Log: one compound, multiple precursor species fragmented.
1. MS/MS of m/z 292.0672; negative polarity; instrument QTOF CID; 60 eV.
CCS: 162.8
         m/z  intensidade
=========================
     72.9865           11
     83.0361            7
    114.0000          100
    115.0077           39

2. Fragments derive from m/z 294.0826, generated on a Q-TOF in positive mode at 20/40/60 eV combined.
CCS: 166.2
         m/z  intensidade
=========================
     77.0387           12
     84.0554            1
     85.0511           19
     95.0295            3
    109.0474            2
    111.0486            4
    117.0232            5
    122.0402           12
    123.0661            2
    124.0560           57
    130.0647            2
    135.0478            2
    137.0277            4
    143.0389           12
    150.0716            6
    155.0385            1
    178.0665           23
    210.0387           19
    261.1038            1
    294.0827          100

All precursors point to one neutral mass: 293.0745 from 292.0672 as [M-H]-; 293.0753 from 294.0826 as [M+H]+.
1. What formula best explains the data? C12H12FN5OS
2. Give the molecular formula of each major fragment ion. from the [M-H]- precursor, 115.0077 C2H3N4S-; 114.0000 C4H4NOS-; 83.0361 C2H3N4-
3. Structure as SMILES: Nc1nnc(SC2CCN(c3ccccc3F)C2=O)[nH]1
